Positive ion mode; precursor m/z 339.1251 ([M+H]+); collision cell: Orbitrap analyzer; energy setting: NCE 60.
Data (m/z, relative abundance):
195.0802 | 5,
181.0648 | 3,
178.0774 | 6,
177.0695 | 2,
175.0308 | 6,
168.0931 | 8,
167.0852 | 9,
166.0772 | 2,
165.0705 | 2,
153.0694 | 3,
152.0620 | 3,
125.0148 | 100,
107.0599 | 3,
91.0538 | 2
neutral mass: 338.1186
precursor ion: C20H20ClN2O+
diagnostic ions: 125.0148 = chlorobenzyl, 91.0538 = benzyl/tropylium
formula: C20H19ClN2O
rdbe: 12
smiles: Clc1ccc(COc2cccc(CNCc3ccccn3)c2)cc1
